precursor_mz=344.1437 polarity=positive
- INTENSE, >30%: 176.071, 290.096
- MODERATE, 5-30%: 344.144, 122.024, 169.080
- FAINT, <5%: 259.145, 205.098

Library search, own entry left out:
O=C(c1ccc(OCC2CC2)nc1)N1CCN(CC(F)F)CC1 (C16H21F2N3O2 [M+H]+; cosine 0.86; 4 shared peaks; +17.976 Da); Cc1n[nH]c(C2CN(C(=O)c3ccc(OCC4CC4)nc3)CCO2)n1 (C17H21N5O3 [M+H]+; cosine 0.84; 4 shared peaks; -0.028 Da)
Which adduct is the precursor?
[M+H]+
Which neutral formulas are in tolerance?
C18H21N3O2S (+2.8 ppm), C12H23F2N3O4S (-3.8 ppm), C23H21NS (-8.9 ppm); 61 CHNOPSFCl formulas within 10 ppm
Proposed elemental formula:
C18H21N3O2S
In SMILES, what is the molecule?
O=C(c1ccc(OCC2CC2)nc1)N1CCCCC1c1nccs1
Instrument:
Bruker timsTOF Pro 2
Energy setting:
20 eV
Collision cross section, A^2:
186.8
